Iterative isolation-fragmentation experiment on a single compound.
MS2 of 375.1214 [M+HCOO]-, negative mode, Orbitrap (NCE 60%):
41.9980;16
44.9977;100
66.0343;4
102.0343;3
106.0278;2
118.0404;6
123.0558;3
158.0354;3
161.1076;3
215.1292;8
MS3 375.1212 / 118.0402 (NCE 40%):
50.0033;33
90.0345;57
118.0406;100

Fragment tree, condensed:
C16H16FN6O4-, minus C10H12FN3O4 gives C6H4N3-
1. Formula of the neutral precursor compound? C15H15FN6O2
2. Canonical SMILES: Cc1noc(C2CC(F)CN2C(=O)Cn2nnc3ccccc32)n1
